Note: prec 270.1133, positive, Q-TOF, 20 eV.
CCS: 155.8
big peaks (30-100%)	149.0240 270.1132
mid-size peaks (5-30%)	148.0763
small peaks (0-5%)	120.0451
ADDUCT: [M+H]+
FORMULA: C16H15NO3
SMILES: CCN(C(=O)c1cccc2c1OCO2)c1ccccc1
